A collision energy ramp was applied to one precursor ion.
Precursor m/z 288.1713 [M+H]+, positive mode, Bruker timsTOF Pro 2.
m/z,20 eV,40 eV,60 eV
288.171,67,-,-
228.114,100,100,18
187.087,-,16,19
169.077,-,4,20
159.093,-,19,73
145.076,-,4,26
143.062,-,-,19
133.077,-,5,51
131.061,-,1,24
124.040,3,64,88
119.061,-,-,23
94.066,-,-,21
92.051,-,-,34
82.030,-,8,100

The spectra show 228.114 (C13H14N3O+) as the strongest signal at low energy, with 82.030 (C4H4NO+) taking its place at high energy.
fragments: 228.114 C13H14N3O+, 187.087 C11H11N2O+, 169.077 C11H9N2+, 159.093 C10H11N2+, 145.076 C9H9N2+, 133.077 C8H9N2+, 131.061 C8H7N2+, 124.040 C6H6NO2+
formula: C16H21N3O2
smiles: Cc1nc(C(=O)Nc2ccccc2N(C)C(C)C)c(C)o1
